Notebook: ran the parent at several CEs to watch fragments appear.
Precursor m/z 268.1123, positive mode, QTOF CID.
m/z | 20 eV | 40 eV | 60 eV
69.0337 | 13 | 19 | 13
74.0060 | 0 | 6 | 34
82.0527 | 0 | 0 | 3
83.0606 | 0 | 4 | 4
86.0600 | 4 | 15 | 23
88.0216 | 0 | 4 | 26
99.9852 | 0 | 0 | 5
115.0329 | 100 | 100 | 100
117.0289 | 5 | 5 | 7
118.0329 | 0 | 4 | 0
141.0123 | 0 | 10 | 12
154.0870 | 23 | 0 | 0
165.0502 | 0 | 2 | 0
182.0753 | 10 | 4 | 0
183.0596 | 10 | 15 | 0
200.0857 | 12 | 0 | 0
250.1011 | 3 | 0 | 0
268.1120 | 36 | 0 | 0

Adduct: [M+H]+
Fragments: 200.0857 C8H14N3OS+, 183.0596 C8H11N2OS+, 182.0753 C8H12N3S+, 154.0870 C8H12NO2+, 141.0123 C5H5N2OS+, 115.0329 C4H7N2S+, 86.0600 C4H8NO+, 69.0337 C4H5O+
Formula: C12H17N3O2S
Smiles: C(CNC(=O)C1CC1)CC(=O)Nc1cc(C)ns1
